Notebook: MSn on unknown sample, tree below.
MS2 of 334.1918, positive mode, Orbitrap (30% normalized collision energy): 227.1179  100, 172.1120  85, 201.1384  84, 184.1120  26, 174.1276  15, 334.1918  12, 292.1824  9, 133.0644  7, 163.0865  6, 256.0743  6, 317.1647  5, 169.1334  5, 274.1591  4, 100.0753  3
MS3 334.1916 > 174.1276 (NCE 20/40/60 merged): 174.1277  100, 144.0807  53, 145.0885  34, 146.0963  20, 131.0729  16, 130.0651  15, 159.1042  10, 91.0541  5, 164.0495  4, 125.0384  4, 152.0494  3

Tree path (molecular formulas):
C21H24N3O+ -(C9H8N2O)-> C12H16N+
- What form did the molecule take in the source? [M+H]+
- Identify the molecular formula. C21H23N3O
- Identify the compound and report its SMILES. CCn1cc2c3c(cccc31)CN(C(=O)NCc1ccccc1)CC2
- Can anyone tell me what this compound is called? N-benzyl-1-ethyl-1,3,4,6-tetrahydro-5H-azepino[5,4,3-cd]indole-5-carboxamide
